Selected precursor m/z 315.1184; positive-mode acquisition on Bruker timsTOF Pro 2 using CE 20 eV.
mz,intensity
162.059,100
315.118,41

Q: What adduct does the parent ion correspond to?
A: [M+H]+
Q: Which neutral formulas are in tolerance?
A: C13H18N2O7 (-0.9 ppm), C14H19FN2O3S (+3.4 ppm), C12H21F3N2S2 (+4.1 ppm), C13H22Cl2F2N2 (-5.4 ppm); 53 CHNOPSFCl formulas within 10 ppm
Q: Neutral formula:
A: C14H19FN2O3S
Q: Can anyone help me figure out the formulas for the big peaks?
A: 162.059 C6H12NO2S+
Q: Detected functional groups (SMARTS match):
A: amide; sulfone; tertiary amine; benzene ring; aryl fluoride
Q: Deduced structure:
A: O=C(CN1CCCS(=O)(=O)CC1)NCc1ccccc1F
